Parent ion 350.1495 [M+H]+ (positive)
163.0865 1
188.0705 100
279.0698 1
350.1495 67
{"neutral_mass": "349.1426", "formula": "C20H19N3O3", "fragments": "188.0705 C11H10NO2+", "smiles": "Cc1nn(CCNC(=O)c2cc3ccccc3o2)c(C)c1-c1ccco1", "instrument": "Orbitrap ID-X", "collision_energy": "NCE 20%"}
